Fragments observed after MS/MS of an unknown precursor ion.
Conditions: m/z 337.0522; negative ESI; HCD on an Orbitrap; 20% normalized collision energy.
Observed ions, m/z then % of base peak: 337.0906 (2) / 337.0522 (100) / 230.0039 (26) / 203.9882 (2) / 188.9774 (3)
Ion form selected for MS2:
[M-H]-
Molecular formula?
C14H15ClN4O2S
Present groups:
sulfonamide; benzene ring; aryl chloride
Putative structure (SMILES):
Cc1ccc(S(=O)(=O)NC2CN(c3cnccn3)C2)cc1Cl
